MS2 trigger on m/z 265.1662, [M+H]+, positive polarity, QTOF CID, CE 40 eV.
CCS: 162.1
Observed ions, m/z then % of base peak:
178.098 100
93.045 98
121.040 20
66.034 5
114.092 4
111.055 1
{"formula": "C13H20N4O2", "smiles": "Cc1cnc(C(=O)N(C)CCN2CCOCC2)cn1", "name": "N,5-dimethyl-N-[2-(morpholin-4-yl)ethyl]pyrazine-2-carboxamide"}
